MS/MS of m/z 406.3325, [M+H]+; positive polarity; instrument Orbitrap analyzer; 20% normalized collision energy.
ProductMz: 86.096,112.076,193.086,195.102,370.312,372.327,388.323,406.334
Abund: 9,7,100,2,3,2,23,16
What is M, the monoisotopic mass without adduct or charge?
405.3243
Best-fit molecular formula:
C25H43NO3
